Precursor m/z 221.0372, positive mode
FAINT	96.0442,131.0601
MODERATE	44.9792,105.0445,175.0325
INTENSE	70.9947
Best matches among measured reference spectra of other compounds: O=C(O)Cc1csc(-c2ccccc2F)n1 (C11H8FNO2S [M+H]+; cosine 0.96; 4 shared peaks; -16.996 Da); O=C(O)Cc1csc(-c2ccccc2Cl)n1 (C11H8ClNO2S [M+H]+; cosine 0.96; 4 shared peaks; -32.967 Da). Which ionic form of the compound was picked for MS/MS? [M+H]+. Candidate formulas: C4H11Cl2FN4O (+2.4 ppm), C10H8N2O2S (-3.3 ppm), C8H2F2N6 (-4.4 ppm), C11H9O3P (+4.5 ppm); 11 CHNOPSFCl formulas within 5 ppm. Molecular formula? C10H8N2O2S. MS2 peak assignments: 175.0325 C9H7N2S+. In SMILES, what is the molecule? O=C(O)Cc1csc(-c2ccccn2)n1. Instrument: Orbitrap ID-X. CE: 60% (normalized).
